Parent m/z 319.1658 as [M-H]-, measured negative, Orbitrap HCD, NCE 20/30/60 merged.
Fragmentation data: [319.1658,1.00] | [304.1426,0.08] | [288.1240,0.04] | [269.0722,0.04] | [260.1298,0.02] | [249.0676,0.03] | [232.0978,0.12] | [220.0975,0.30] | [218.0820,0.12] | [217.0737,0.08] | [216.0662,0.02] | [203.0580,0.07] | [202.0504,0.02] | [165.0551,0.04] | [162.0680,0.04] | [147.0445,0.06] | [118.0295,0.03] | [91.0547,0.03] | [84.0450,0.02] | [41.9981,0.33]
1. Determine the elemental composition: C17H24N2O4
2. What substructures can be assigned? amide, methoxy, benzene ring
3. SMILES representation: C=CCc1cc(C(=O)NCCCC(=O)NC)cc(OC)c1OC
